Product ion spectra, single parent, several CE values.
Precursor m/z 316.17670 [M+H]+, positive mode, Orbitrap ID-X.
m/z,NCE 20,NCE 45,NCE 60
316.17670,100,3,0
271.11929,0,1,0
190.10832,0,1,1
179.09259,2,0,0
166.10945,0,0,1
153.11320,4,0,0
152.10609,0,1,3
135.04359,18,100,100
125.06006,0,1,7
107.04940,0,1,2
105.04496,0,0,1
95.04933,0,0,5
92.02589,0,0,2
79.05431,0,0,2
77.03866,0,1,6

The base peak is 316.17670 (C16H22N5O2+) when the collision energy is low and 135.04359 (C8H7O2+) when it is high.
FRAGMENTS	135.04359 C8H7O2+
FORMULA	C16H21N5O2
SMILES	N(C(=O)c1ccc(OC)cc1)c1cnc(N(C)C)nc1N(C)C
